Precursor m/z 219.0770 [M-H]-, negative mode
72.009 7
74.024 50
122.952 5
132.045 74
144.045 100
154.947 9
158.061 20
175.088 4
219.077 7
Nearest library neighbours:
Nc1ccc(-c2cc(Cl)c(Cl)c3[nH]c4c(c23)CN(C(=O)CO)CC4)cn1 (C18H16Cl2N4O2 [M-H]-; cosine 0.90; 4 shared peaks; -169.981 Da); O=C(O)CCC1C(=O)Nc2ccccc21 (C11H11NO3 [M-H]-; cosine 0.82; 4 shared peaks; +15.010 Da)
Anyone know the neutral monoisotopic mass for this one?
220.0848
Predicted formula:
C11H12N2O3
Compound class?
Indoles and derivatives / Tryptamines and derivatives
Functional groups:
carboxylic acid, phenol, primary amine, benzene ring, indole
Tentative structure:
NC(Cc1c[nH]c2ccc(O)cc12)C(=O)O
Name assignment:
5-hydroxy-L-tryptophan
Reported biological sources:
Homo sapiens
Which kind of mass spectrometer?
Orbitrap ID-X
Collision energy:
30% (normalized)
